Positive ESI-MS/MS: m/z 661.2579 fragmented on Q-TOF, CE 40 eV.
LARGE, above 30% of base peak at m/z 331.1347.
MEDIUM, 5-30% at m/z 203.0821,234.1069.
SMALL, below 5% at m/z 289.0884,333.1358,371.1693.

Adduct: [2M+H]+. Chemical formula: C15H18N6OS. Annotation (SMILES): CCCn1c(SCc2nc(=O)[nH][nH]2)nnc1-c1cccc(C)c1. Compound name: 5-({[5-(3-methylphenyl)-4-propyl-4H-1,2,4-triazol-3-yl]sulfanyl}methyl)-2,3-dihydro-1H-1,2,4-triazol-3-one.
